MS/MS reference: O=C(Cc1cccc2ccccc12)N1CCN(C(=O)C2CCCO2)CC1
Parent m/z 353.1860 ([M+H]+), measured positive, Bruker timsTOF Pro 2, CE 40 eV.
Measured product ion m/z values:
| m/z | rel. int. |
|---|---|
| 71.050 | 9 |
| 87.092 | 40 |
| 115.055 | 3 |
| 141.071 | 100 |
| 142.087 | 4 |
| 157.134 | 4 |
| 185.129 | 34 |
| 255.150 | 3 |
Collision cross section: 182.2
